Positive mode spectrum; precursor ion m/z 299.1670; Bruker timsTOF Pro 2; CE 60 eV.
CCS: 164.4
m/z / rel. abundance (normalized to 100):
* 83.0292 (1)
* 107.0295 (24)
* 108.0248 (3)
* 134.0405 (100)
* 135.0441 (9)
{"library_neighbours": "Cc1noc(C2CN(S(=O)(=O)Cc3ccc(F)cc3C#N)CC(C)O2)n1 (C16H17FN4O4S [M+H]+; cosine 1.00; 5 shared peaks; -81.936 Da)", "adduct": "[M+H]+", "candidate_formulas": "C17H19FN4 (+1.2 ppm), C7H17F3N10 (+2.5 ppm), C13H27FO4S (-5.7 ppm), C13H28Cl2N2O (+6.2 ppm); 24 CHNOPSFCl formulas within 10 ppm", "formula": "C17H19FN4", "smiles": "N#Cc1cc(F)ccc1CN1CCCCC1Cn1cccn1"}
